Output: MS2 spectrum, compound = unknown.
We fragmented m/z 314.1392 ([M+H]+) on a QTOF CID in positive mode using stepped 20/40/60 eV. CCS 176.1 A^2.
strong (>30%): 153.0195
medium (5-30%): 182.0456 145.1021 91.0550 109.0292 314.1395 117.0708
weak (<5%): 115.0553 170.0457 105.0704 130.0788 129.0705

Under [M+H]+, neutral M equals 314.1392 - 1.0073 = 313.1319 Da.
Against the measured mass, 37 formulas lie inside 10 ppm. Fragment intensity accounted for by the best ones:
C11H19N7O2S -0.5 ppm, 100%
C18H19NO4 +1.6 ppm, 100%
C15H20FNO5 -2.0 ppm, 100%
C15H23NO4S -9.1 ppm, 100%
Result: C18H19NO4 (+1.6 ppm, RDBE 10). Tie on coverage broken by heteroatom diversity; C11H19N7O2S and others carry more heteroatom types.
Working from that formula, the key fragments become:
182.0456 C8H8NO4+, loss of C10H12
153.0195 C7H5O4+, loss of C11H15N
145.1021 C11H13+, loss of C7H7NO4
109.0292 C6H5O2+, loss of C12H15NO2
91.0550 C7H7+, loss of C11H13NO4; benzyl/tropylium
Match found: C18H19NO4 / Cc1cc(C(=O)O)oc1C(=O)NCC(c1ccccc1)C1CC1
